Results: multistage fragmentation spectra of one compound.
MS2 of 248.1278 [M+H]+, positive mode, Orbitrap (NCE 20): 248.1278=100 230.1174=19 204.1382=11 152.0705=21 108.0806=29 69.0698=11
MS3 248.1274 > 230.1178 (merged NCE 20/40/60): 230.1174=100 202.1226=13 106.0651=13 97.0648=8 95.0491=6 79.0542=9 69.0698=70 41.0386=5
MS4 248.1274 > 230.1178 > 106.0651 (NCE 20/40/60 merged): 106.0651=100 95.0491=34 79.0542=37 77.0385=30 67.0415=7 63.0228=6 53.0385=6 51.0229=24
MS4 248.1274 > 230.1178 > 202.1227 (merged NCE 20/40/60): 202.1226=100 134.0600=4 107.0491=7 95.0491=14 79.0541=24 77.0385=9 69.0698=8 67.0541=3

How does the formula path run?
C14H18NO3+ -(H2O)-> C14H16NO2+ -(C7H8O2)-> C7H8N+
C14H18NO3+ -(H2O)-> C14H16NO2+ -(CO)-> C13H16NO+
{"formula": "C14H17NO3", "smiles": "Cc1cc(NC(=O)C2CCCC2)ccc1C(=O)O"}
